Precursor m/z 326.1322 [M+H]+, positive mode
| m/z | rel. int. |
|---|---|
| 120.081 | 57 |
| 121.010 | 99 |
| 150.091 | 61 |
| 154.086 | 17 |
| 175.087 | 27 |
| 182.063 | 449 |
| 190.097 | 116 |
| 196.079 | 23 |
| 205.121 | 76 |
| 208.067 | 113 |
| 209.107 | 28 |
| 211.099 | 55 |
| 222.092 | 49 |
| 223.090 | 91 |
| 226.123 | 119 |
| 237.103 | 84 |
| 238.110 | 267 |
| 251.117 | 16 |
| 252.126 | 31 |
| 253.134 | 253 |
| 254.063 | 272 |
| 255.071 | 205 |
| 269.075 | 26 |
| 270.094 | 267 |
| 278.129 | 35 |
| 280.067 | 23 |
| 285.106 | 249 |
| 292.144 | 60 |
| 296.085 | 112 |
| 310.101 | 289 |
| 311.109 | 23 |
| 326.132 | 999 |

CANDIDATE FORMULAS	C18H19N3OS (+0.1 ppm), C7H19ClF3N7O2 (+2.6 ppm), C15H17F2N3O3 (+3.5 ppm), C20H20ClNO (+4.9 ppm); 23 CHNOPSFCl formulas within 5 ppm
FORMULA	C18H19N3OS
FRAGMENTS	310.101 C17H16N3OS+; 296.085 C16H14N3OS+; 120.081 C8H10N+
SMILES	CNc1nc(-c2ccccc2)c(-c2ncc(C)c(OC)c2C)s1
INSTRUMENT	Orbitrap ID-X
COLLISION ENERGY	NCE 45%
